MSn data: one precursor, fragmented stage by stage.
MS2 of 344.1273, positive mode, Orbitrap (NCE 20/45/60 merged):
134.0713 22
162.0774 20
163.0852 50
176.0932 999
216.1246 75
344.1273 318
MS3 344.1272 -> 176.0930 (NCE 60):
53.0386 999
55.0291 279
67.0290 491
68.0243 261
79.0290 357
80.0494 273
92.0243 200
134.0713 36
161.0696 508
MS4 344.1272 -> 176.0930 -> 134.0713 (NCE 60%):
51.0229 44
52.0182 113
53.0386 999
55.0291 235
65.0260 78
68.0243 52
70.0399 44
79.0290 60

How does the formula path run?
C17H19ClN5O+ -(C9H9ClO)-> C8H10N5+ -(CH2N2)-> C7H8N3+
1. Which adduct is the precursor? [M+H]+
2. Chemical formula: C17H18ClN5O
3. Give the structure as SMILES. CCc1cc(N2CCC(Oc3ccc(Cl)cc3)C2)n2ncnc2n1
